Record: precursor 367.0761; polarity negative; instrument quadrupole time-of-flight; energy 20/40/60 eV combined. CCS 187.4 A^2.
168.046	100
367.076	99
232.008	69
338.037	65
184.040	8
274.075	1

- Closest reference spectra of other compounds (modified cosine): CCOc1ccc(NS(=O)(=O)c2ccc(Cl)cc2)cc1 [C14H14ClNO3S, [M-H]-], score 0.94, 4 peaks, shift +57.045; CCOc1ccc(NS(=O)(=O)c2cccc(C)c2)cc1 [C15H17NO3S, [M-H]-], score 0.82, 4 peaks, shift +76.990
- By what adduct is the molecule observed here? [M-H]-
- Neutral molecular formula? C19H16N2O4S
- Product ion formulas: 338.037 C17H10N2O4S-; 232.008 C11H6NO3S-; 168.046 C11H6NO-
- What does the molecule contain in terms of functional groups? lactam, aniline nitrogen, sulfonamide, benzene ring
- 2D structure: CCOc1ccc(NS(=O)(=O)c2ccc3c4c(cccc24)C(=O)N3)cc1
